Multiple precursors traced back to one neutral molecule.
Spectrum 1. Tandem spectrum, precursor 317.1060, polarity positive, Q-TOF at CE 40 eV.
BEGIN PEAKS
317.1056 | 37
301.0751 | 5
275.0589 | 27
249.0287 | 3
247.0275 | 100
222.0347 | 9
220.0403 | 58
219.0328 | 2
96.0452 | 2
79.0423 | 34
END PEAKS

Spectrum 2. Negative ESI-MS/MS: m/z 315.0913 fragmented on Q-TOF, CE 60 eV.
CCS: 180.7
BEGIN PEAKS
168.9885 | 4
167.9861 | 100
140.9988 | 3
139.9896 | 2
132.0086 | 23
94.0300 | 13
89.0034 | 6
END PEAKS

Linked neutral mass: 316.0987 from 317.1060 as [M+H]+; 316.0986 from 315.0913 as [M-H]-
Formula: C17H17ClN2O2
Fragments: from the [M-H]- precursor, 167.9861 C7H3ClNO2-, 132.0086 C7H2NO2-, 94.0300 C5H4NO-, 89.0034 C6HO-
Name: N-[3-chloro-4-(pyridin-4-yloxy)phenyl]-2-cyclopropylpropanamide
Smiles: CC(C(=O)Nc1ccc(Oc2ccncc2)c(Cl)c1)C1CC1
